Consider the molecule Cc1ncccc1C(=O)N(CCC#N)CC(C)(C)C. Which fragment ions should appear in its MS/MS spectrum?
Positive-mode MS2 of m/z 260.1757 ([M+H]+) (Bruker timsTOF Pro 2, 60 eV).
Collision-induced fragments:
65.0392; 14 <C5H5+> / 67.0182; 2 / 67.0419; 4 <C4H5N+> / 78.0343; 3 <C5H4N+> /
92.0499; 100 <C6H6N+> / 93.0576; 72 <C6H7N+> / 106.0655; 2 <C7H8N+> / 107.0730; 3 <C7H9N+> /
120.0450; 21 <C7H6NO+> / 122.0608; 3 <C7H8NO+>
CCS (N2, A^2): 163.0
